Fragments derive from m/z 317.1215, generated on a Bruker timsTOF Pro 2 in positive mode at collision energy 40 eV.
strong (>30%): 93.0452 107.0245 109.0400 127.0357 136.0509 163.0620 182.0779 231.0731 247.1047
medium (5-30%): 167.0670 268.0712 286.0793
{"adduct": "[M+H]+", "formula": "C16H14F2N4O", "smiles": "Cc1noc2ncnc(N3CCC(c4c(F)cccc4F)C3)c12"}
